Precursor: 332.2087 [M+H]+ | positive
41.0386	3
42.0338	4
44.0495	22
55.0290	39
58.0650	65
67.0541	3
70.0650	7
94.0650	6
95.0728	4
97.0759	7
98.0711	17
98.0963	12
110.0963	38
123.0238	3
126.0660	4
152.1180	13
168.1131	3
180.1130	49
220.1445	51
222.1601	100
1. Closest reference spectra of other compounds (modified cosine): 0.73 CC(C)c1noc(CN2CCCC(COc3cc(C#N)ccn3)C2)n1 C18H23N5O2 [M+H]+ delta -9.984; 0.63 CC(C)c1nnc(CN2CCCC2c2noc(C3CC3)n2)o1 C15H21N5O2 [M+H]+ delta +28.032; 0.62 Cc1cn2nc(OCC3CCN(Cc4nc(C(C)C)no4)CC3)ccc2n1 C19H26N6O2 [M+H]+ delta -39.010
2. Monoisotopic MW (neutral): 331.2008
3. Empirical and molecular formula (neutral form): C17H25N5O2
4. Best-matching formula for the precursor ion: C17H26N5O2+
5. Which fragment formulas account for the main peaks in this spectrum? 222.1601 C12H20N3O+; 220.1445 C12H18N3O+; 180.1130 C9H14N3O+; 58.0650 C3H8N+; 55.0290 C2H3N2+
6. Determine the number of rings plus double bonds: 8
7. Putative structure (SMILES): c1(CN2CCCC(COc3ncc(C)cn3)C2)nc(C(C)C)no1
8. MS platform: Orbitrap ID-X, MSn scans merged into one pseudo-MS2
9. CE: NCE 15/20/30/40/60 merged
